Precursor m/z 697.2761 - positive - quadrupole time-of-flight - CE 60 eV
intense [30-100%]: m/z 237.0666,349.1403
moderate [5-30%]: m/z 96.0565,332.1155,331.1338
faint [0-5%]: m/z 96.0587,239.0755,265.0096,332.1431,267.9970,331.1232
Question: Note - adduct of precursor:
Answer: [2M+H]+
Question: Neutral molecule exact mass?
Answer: 348.1335
Question: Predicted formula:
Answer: C18H16N6O2
Question: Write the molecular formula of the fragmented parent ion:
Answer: C36H33N12O4+
Question: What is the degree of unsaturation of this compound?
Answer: 14
Question: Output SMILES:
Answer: Cn1cnnc1CNC(=O)c1cc(-c2ccco2)nn1-c1ccccc1
